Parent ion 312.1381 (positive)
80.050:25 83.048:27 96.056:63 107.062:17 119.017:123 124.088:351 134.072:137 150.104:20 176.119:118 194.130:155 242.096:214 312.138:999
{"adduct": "[M+H]+", "candidate_formulas": "C14H21N3O3S (+1.5 ppm), C13H23ClFNO4 (+2.8 ppm), C19H18FNO2 (-4.3 ppm), C15H14FN7 (+4.3 ppm), C12H20F3N3OS (+9.3 ppm); 34 CHNOPSFCl formulas within 10 ppm", "formula": "C14H21N3O3S", "rdbe": "6", "groups": "amide; sulfone; pyrazole", "smiles": "O=S1(=O)CCC(n2nc(C3CC3)cc2NC(=O)C(C)C)C1", "instrument": "Bruker timsTOF Pro 2", "collision_energy": "20/40/60 eV combined", "ccs": "173.2"}
